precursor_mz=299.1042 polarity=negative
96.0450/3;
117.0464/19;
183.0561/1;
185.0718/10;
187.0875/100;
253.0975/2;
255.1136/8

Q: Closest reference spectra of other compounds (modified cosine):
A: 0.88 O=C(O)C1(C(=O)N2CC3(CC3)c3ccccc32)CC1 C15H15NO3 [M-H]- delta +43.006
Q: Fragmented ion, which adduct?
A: [M-H]-
Q: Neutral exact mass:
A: 300.1110
Q: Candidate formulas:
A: C16H16N2O4 (+1.6 ppm), C19H15F3 (-3.7 ppm), C11H22FO6P (-7.8 ppm); 43 CHNOPSFCl formulas within 10 ppm
Q: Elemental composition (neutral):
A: C16H16N2O4
Q: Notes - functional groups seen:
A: carboxylic acid, amide, benzene ring
Q: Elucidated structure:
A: Cc1nc(-c2cccc(NC(=O)C3(C(=O)O)CC3)c2)oc1C
Q: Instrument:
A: Bruker timsTOF Pro 2
Q: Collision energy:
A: 40 eV
Q: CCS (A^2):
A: 181.1
